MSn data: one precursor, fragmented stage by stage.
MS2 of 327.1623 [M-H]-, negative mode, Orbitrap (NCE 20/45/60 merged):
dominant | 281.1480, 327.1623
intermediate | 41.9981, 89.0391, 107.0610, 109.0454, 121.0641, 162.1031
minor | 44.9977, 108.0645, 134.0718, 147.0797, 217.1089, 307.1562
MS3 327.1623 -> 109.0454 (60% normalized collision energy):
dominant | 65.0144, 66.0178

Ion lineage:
C18H20FN4O- -(C11H14N4O)-> C7H6F-
Q: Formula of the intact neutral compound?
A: C18H21FN4O
Q: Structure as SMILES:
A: Cc1cccc(C(=O)N2CCCC(c3n[nH]c(C4CC4)n3)C2)c1F
